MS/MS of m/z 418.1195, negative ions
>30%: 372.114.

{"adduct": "[M+HCOO]-", "formula": "C17H19N5O3S", "fragments": "372.114 C17H18N5O3S-", "groups": "amide; nitrile; sulfonamide; benzene ring; piperidine; imidazole", "smiles": "Cn1cnc(S(=O)(=O)N2CCC(C(=O)Nc3cccc(C#N)c3)CC2)c1", "name": "N-(3-cyanophenyl)-1-[(1-methyl-1H-imidazol-4-yl)sulfonyl]piperidine-4-carboxamide", "instrument": "Orbitrap ID-X", "collision_energy": "NCE 20"}
